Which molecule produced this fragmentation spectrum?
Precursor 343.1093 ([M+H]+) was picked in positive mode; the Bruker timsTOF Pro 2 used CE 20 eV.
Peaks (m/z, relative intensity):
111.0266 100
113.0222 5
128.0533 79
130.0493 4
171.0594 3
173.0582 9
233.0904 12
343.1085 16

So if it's [M+H]+, the molecule itself is 343.1093 - 1.0073 = 342.1020 Da.
Within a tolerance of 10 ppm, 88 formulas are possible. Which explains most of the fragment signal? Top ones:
C10H17ClF2N6O3 +0.4 ppm, 100%
C16H17F3N2OS +1.9 ppm, 100%
C15H16F2N2O5 -2.1 ppm, 100%
C10H22N4O5S2 -3.3 ppm, 100%
C16H20F2N2S2 -4.6 ppm, 100%
Tied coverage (C16H17F3N2OS / C15H16F2N2O5). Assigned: C16H17F3N2OS | +1.9 ppm | RDBE 8
Fragment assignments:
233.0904 C10H12F3N2O+, loss of C6H6S
173.0582 C9H8F3+, loss of C7H10N2OS
128.0533 C6H10NS+, loss of C10H8F3NO
111.0266 C6H7S+, loss of C10H11F3N2O
ID: CC(NC(=O)NCCc1cccs1)c1cccc(C(F)(F)F)c1  FORMULA: C16H17F3N2OS
